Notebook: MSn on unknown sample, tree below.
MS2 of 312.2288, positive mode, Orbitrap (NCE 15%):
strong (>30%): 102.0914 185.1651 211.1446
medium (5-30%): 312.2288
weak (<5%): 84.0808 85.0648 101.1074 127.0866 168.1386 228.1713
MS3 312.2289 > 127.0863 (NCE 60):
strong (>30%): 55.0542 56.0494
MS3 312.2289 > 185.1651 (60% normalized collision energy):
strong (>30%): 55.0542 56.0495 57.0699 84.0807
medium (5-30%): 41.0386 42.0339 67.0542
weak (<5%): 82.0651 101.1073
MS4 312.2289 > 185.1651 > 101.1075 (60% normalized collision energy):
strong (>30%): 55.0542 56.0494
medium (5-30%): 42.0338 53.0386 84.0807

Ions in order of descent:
C16H30N3O3+ -(C10H19NO2)-> C6H11N2O+
C16H30N3O3+ -(C6H9NO2)-> C10H21N2O+ -(C5H8O)-> C5H13N2+
1. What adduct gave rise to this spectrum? [M+H]+
2. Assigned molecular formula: C16H29N3O3
3. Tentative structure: CC(C)CC(=O)N1CCC(NC(=O)NC2CCOCC2)CC1
